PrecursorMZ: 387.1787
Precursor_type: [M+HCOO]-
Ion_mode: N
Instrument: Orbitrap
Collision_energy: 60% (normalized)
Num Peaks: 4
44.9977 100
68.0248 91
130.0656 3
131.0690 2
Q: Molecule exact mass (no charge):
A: 342.1804
Q: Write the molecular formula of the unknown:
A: C17H22N6O2
Q: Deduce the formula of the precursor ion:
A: C18H23N6O4-
Q: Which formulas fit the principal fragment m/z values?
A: 130.0656 C9H8N-; 68.0248 C2H2N3-
Q: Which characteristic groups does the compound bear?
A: amide; aniline nitrogen; benzene ring; piperidine
Q: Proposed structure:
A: NC(=O)C1CCCN(c2ccc(C(=O)NCCn3cncn3)cc2)C1
